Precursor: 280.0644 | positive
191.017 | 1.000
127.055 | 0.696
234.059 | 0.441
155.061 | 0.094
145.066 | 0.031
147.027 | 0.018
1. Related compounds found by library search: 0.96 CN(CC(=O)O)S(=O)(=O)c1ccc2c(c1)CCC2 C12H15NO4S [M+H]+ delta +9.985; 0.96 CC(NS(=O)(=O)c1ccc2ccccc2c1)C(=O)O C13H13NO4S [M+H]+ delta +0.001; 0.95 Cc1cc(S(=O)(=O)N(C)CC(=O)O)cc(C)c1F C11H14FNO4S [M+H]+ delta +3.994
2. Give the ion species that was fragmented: [M+H]+
3. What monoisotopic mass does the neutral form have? 279.0565
4. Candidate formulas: C13H13NO4S (+2.1 ppm), C8H8F3N5O3 (-2.9 ppm), C11H15F2NOS2 (+2.9 ppm), C7H15F2NO6S (-6.1 ppm); 34 CHNOPSFCl formulas within 10 ppm
5. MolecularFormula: C13H13NO4S
6. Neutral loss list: CH2O2 (formic acid (or H2O + CO)) to 234.059
7. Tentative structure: CN(CC(=O)O)S(=O)(=O)c1ccc2ccccc2c1
8. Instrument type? Bruker timsTOF Pro 2
9. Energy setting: 20 eV
10. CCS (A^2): 158.5
